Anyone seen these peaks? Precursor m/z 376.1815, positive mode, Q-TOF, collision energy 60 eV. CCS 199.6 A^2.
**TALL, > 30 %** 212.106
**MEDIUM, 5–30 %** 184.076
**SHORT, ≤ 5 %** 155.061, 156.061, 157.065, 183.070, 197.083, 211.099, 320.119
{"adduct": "[M+H]+", "neutral_mass": "375.1729", "candidate_formulas": "C15H26FN5O3S (+0.5 ppm), C12H31Cl2N7S (+0.9 ppm), C18H25N5O2S (+3.5 ppm), C13H31FN3O4PS (-3.9 ppm), C18H28F2NO3P (-8.7 ppm); 71 CHNOPSFCl formulas within 10 ppm", "formula": "C18H25N5O2S", "fragments": "211.099 C12H11N4+", "rdbe": "9", "groups": "sulfonamide; benzene ring; imidazole; pyrazole", "smiles": "CCn1c(-c2cnn(C(C)(C)C)c2)nc2cc(S(=O)(=O)N(C)C)ccc21"}
